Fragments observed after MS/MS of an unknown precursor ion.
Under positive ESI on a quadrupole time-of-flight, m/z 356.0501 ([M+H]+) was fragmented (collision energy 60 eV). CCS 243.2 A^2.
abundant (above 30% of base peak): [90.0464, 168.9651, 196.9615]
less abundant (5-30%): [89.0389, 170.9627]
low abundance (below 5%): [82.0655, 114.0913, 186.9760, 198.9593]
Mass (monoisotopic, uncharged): 355.0419. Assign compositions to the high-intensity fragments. 196.9615 C8H6BrO+; 168.9651 C7H6Br+; 90.0464 C7H6+; 89.0389 C7H5+; 82.0655 C5H8N+. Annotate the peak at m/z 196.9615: C8H6BrO+. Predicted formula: C15H18BrNO4. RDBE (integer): 7. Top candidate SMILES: OC(=O)C1(COC)CCCN1C(=O)c1ccc(C)c(Br)c1. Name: 1-(3-bromo-4-methylbenzoyl)-2-(methoxymethyl)pyrrolidine-2-carboxylic acid.
